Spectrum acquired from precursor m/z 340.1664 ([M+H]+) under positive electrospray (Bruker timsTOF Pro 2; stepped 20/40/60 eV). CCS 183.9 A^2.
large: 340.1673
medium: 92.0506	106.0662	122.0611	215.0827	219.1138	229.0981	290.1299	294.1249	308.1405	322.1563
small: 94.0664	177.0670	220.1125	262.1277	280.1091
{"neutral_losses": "H2O (water) to 322.1563, CH4O (methanol) to 308.1405", "formula": "C19H21N3O3", "smiles": "COC(=O)c1ccc(N2CCCC2)c(NC(=O)c2cccc(C)n2)c1"}
